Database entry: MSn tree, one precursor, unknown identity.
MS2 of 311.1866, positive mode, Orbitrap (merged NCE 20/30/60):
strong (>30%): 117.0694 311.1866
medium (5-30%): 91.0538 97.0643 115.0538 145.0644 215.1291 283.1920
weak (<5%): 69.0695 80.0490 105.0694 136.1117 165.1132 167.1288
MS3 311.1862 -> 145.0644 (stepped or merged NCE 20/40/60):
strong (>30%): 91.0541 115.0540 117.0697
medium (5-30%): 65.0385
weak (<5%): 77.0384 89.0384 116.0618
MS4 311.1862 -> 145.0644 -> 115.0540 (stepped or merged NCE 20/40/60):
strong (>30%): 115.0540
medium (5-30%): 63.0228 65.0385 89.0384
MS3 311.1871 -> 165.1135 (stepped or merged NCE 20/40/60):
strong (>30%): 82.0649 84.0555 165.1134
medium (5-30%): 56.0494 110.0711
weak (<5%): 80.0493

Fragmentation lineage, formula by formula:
C18H23N4O+ -(C8H14N4)-> C10H9O+ -(CH2O)-> C9H7+
C18H23N4O+ -(C10H10O)-> C8H13N4+
adduct	[M+H]+
formula	C18H22N4O
smiles	Cc1nc(C2CCN(C(=O)C3(c4ccccc4)CC3)CC2)n[nH]1
